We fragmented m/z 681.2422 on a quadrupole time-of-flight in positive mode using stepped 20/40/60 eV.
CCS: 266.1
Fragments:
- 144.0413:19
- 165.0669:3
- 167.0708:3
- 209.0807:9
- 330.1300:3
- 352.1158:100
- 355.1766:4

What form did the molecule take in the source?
[2M+Na]+
Provide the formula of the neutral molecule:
C18H19NO5
functional_groups:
carboxylic acid, amide, methoxy, benzene ring
Propose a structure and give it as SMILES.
COc1ccc(C(CC(=O)O)NC(=O)c2ccccc2)cc1OC
